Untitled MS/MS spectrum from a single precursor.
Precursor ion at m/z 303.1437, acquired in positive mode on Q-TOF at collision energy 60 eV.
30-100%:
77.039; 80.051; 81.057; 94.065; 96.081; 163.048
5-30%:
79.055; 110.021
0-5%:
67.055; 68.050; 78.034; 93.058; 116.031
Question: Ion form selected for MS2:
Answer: [M+H]+
Question: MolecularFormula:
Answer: C13H17F3N4O
Question: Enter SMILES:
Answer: Cn1nc(CNC(=O)C23CCC2CNC3)cc1C(F)(F)F
